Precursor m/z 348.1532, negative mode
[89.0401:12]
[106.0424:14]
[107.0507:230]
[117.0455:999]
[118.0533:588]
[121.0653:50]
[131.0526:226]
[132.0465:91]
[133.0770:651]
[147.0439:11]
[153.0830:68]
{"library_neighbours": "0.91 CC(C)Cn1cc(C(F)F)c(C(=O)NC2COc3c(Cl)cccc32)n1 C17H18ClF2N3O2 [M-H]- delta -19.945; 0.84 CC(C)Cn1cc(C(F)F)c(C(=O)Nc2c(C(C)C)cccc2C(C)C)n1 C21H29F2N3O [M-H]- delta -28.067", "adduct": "[M-H]-", "formula": "C18H21F2N3O2", "fragments": "153.0830 C8H10FN2-; 133.0770 C8H9N2-; 121.0653 C8H9O-; 107.0507 C7H7O-", "smiles": "Cc1ccc2c(c1)C(NC(=O)c1nn(CC(C)C)cc1C(F)F)CO2", "instrument": "Bruker timsTOF Pro 2", "collision_energy": "60 eV", "ccs": "190.2"}
